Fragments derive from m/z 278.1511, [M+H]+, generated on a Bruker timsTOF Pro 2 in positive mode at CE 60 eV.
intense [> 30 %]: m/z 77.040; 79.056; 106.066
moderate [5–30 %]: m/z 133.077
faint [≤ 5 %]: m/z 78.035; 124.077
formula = C14H19N3O3
smiles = C(N)(=O)CC1COCCN1C(=O)c1ncc(C)cc1C
